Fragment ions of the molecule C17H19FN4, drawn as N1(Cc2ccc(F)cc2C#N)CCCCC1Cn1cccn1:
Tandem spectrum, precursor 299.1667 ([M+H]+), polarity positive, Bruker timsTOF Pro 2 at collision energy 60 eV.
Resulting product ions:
peaks = {107.0295: (24, "C7H4F+"), 108.0248: 3, 134.0405: (100, "C8H5FN+")}
Collision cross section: 164.4
